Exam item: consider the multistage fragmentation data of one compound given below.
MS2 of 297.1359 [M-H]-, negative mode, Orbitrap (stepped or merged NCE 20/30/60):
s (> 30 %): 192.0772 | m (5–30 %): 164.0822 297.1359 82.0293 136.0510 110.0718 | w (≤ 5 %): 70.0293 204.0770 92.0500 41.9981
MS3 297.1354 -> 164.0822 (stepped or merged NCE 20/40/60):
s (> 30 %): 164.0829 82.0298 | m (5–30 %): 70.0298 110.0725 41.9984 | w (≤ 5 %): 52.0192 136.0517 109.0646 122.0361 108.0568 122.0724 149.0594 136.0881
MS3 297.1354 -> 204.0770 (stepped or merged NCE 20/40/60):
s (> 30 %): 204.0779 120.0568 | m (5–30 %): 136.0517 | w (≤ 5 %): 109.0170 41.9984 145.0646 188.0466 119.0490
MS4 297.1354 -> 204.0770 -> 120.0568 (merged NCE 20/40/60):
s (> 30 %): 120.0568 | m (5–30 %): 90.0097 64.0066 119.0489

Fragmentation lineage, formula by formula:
C16H17N4O2- -(C8H7NO)-> C8H10N3O-
C16H17N4O2- -(C6H7N)-> C10H10N3O2- -(C4H4O2)-> C6H6N3-
Q: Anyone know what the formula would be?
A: C16H18N4O2
Q: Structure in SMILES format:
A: Cc1n[nH]c(C)c1NC(=O)C1CC(=O)N(c2ccccc2)C1
